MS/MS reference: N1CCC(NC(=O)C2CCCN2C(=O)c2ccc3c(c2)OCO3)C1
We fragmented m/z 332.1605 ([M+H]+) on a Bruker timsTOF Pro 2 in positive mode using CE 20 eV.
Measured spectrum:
m/z       INTENSITY
149.0240  43
218.0819  80
246.0767  100
314.1503  15
332.1607  92
CCS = 182.1
